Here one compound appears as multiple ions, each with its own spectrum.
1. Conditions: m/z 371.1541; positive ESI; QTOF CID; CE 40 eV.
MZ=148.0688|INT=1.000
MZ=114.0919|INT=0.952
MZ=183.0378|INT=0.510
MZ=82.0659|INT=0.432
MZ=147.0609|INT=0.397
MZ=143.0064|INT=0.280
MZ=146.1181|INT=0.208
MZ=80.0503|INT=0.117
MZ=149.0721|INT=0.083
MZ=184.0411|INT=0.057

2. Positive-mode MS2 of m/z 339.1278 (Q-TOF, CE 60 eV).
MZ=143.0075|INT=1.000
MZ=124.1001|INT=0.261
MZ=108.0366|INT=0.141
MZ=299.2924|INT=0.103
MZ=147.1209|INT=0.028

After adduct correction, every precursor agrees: 370.1468 from 371.1541 as [M+H]+; 370.1467 from 339.1278 as [M+H-CH3OH]+.
Formula: C18H24ClFN2O3. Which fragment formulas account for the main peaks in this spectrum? from the [M+H-CH3OH]+ precursor, 143.0075 C7H5ClF+; 124.1001 C7H12N2+; 108.0366 C7H5F+. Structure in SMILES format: COCC1CC(OC)CN1C(=O)NC(c1ccc(F)c(Cl)c1)C1CC1. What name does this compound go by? (2S,4S)-N-[(3-chloro-4-fluorophenyl)(cyclopropyl)methyl]-4-methoxy-2-(methoxymethyl)pyrrolidine-1-carboxamide.
